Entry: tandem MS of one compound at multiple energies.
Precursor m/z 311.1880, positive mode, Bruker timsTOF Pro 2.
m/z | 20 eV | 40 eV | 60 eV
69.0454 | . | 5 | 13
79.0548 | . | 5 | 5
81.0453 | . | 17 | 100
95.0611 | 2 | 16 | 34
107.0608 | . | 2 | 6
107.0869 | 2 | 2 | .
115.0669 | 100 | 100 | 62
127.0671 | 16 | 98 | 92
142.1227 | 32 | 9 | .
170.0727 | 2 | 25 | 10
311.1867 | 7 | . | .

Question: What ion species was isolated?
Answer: [M+H]+
Question: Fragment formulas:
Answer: 170.0727 C7H9FN3O+, 142.1227 C8H16NO+, 127.0671 C6H8FN2+, 115.0669 C5H8FN2+, 69.0454 C3H5N2+
Question: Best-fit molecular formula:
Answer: C15H23FN4O2
Question: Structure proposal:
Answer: O=C(NCc1cnn(CCF)c1)NC1CCC2(CC1)COC2
